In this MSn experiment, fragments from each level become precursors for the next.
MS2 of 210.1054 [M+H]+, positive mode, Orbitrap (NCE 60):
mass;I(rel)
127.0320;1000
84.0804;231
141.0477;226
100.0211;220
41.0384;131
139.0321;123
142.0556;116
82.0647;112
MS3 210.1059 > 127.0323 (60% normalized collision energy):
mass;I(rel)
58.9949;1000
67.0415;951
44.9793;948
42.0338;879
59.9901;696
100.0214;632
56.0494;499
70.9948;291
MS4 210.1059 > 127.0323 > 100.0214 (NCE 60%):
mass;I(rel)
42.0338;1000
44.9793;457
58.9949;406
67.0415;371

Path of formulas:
C10H16N3S+ -(C5H9N)-> C5H7N2S+ -(CHN)-> C4H6NS+
Question: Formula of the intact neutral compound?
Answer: C10H15N3S
Question: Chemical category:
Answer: Organoheterocyclic compounds / Azepines
Question: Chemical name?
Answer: Talipexole
Question: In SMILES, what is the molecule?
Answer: C=CCN1CCc2nc(N)sc2CC1
